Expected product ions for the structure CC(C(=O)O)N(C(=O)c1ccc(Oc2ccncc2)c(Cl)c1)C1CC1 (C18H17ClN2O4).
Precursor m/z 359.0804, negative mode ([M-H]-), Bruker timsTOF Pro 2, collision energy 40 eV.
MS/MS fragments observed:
Dominant	94.029 [C5H4NO-], 238.076 [C14H10N2O2-]
Intermediate	150.011, 168.044, 169.053, 177.011 [C10H6ClO-], 195.057, 204.021 [C11H7ClNO-], 221.072 [C14H9N2O-], 222.079, 235.087 [C15H11N2O-], 251.118 [C16H15N2O-]
CCS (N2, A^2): 204.9
